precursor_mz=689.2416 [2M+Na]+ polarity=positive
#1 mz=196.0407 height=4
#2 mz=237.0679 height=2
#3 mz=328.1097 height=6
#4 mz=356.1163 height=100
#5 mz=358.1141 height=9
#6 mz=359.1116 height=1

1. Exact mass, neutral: 333.1259
2. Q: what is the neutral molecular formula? C15H19N5O2S
3. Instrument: Bruker timsTOF Pro 2
4. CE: 40 eV
5. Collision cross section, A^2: 266.4
